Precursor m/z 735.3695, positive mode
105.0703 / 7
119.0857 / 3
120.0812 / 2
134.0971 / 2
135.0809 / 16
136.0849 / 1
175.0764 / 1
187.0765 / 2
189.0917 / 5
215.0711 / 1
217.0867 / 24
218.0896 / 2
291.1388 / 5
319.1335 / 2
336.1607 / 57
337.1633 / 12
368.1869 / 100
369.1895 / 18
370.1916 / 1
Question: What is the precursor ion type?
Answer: [2M+H]+
Question: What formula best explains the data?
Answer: C22H25NO4
Question: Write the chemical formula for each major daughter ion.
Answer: 368.1869 C22H26NO4+, 336.1607 C21H22NO3+, 217.0867 C13H13O3+
Question: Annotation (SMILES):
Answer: COCc1ccc(CNC(=O)C2CC23CCOc2ccc(OC)cc23)cc1
Question: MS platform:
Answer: Bruker timsTOF Pro 2
Question: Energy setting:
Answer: stepped 20/40/60 eV
Question: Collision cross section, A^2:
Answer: 269.4
